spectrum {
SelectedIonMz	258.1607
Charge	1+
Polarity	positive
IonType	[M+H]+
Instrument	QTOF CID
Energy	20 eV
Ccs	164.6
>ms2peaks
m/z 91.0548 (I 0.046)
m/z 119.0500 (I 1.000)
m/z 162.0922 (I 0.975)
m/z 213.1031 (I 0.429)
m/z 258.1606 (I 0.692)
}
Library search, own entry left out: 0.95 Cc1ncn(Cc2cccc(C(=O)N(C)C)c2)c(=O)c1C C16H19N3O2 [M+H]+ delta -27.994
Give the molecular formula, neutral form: C15H19N3O
Which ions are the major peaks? 213.1031 C13H13N2O+; 162.0922 C10H12NO+; 119.0500 C8H7O+; 91.0548 C7H7+
Structure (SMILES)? CCNC(=O)c1cccc(Cn2nc(C)cc2C)c1
